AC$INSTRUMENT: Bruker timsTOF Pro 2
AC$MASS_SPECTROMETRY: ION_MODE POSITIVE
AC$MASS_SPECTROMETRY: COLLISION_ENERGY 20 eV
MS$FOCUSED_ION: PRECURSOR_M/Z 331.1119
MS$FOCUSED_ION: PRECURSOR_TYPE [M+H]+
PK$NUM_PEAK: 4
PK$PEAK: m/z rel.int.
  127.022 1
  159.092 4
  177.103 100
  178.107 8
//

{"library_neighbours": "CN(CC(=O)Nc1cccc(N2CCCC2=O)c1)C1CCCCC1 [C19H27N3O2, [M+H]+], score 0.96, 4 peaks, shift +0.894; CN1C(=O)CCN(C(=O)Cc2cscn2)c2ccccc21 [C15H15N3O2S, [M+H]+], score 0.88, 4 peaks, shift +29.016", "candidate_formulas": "C17H18N2O3S (+2.5 ppm), C13H18N2O8 (-5.1 ppm), C13H24ClFO4S (-6.6 ppm); 75 CHNOPSFCl formulas within 10 ppm", "formula": "C17H18N2O3S", "smiles": "Cc1occc1SCC(=O)Nc1ccccc1N1CCCC1=O"}
